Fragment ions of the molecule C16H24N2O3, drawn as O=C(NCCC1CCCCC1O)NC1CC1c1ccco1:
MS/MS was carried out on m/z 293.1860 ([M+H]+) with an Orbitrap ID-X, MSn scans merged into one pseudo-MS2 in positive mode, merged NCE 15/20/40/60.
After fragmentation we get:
>30% at m/z 81.0334 [C5H5O+],124.0753 [C7H10NO+],53.0386 [C4H5+].
5-30% at m/z 275.1755 [C16H23N2O2+],79.0540 [C6H7+],293.1861 [C16H25N2O3+],67.0539 [C5H7+],83.0489 [C5H7O+].
<5% at m/z 107.0489 [C7H7O+],95.0490 [C6H7O+],77.0385 [C6H5+],51.0229 [C4H3+],42.0338 [C2H4N+],80.0494 [C5H6N+],96.0806 [C6H10N+],126.1275 [C8H16N+].
